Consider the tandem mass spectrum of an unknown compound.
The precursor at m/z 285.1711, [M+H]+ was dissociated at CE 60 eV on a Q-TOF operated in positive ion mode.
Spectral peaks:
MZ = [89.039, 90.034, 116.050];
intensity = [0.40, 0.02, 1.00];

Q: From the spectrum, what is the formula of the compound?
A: C16H20N4O
Q: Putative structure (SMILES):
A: CN(Cc1ccc(C#N)cc1)Cc1nnc(C(C)(C)C)o1
Q: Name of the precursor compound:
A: 4-({[(5-tert-butyl-1,3,4-oxadiazol-2-yl)methyl](methyl)amino}methyl)benzonitrile
